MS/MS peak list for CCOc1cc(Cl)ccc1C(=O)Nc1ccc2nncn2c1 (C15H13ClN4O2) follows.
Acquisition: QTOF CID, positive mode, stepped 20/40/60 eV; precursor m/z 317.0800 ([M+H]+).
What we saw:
Ion m/z	Rel. Int.	assignment
99.000	6	C5H4Cl+
107.048	5	C7H7O+
108.056	8
134.035	5
134.059	17	C8H8NO+
135.066	13	C6H7N4+
154.990	14	C7H4ClO2+
155.026	5	C8H8ClO+
161.046	39	C7H5N4O+
287.033	8	C13H8ClN4O2+
288.041	12	C13H9ClN4O2+
317.081	100	C15H14ClN4O2+
